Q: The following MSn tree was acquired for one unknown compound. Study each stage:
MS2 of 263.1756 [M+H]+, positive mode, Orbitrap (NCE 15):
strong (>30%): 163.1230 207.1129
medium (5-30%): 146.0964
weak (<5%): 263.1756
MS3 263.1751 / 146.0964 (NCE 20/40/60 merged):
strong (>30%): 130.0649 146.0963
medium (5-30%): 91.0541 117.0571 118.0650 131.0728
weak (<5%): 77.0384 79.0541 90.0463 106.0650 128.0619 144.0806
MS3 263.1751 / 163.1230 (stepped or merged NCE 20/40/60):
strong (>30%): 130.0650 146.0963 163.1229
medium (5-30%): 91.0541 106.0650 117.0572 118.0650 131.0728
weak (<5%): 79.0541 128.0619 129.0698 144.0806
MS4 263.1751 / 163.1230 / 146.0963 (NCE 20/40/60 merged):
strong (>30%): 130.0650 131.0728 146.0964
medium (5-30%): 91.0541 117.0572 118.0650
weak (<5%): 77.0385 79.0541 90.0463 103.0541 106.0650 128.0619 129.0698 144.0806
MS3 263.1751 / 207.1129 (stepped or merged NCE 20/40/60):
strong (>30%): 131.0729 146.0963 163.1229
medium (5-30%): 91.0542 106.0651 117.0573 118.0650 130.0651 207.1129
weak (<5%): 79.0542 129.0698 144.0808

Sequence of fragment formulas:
C15H23N2O2+, minus C5H11NO2 gives C10H12N+
C15H23N2O2+, minus C5H8O2 gives C10H15N2+, minus H3N gives C10H12N+
C15H23N2O2+, minus C4H8 gives C11H15N2O2+
- Molecular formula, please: C15H22N2O2
- Tentative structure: CC(C)(C)OC(=O)NCC1CNc2ccccc2C1
